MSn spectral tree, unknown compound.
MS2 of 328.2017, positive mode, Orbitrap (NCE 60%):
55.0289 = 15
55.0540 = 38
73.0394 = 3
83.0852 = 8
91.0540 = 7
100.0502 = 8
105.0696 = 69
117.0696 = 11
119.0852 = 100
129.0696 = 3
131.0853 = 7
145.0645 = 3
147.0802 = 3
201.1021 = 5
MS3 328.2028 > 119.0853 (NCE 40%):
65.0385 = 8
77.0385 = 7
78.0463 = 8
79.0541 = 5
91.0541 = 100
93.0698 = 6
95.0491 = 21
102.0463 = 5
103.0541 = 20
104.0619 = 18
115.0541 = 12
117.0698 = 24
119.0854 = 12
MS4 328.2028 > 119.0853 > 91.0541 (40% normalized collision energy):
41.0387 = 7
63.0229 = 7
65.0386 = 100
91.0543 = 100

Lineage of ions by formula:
C19H26N3O2+ -(C10H15N3O2)-> C9H11+ -(C2H4)-> C7H7+
adduct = [M+H]+
formula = C19H25N3O2
smiles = Cc1cccc(CCc2nc(CC(=O)NC3CCCCC3)no2)c1
